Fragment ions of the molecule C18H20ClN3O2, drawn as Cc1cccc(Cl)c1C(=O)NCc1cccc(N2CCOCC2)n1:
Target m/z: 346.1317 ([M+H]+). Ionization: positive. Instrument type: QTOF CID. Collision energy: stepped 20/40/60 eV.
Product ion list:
346.133 999 C18H21ClN3O2+
153.011 827 C8H6ClO+
125.016 355 C7H6Cl+
177.103 98
89.039 48 C7H5+
99.000 30
CCS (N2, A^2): 177.6
